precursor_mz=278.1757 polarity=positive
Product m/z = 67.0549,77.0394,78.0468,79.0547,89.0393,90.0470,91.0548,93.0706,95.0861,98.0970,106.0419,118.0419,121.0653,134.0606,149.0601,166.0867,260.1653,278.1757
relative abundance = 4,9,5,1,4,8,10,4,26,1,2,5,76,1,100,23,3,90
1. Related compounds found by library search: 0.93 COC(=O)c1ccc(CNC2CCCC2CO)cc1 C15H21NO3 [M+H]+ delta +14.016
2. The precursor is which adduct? [M+H]+
3. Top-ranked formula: C16H23NO3
4. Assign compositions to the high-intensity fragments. 166.0867 C9H12NO2+; 149.0601 C9H9O2+; 121.0653 C8H9O+; 118.0419 C8H6O+; 95.0861 C7H11+; 91.0548 C7H7+; 90.0470 C7H6+; 77.0394 C6H5+
5. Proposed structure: COC(=O)c1ccc(CNC2CCCC2(C)CO)cc1
6. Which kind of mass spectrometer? Bruker timsTOF Pro 2
7. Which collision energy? 20/40/60 eV combined
8. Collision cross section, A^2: 172.6
